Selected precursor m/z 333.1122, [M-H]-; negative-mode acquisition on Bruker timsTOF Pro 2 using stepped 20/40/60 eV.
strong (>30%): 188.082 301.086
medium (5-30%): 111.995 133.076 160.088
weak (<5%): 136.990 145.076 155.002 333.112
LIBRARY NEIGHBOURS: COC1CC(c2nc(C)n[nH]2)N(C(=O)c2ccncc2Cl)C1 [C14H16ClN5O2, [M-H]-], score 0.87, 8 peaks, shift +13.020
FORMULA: C16H19ClN4O2
SMILES: c1(C)nc(C2CC(OC)CN2C(=O)c2ccncc2Cl)[nH]c1C
